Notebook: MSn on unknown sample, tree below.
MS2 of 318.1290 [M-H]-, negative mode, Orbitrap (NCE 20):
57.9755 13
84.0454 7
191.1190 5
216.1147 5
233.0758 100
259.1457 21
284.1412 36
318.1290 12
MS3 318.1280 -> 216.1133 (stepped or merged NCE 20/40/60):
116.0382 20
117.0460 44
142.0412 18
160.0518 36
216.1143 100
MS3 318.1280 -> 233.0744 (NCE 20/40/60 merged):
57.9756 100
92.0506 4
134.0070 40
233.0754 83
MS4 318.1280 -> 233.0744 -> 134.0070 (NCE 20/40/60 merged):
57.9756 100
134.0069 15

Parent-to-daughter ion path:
C16H20N3O2S- -(C4H7NO)-> C12H13N2OS- -(C5H9NO)-> C7H4NS-
Anyone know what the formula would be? C16H21N3O2S. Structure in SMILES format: CC(C)(C)NC(=O)c1ccc(NC(=S)NC(=O)C2CC2)cc1.
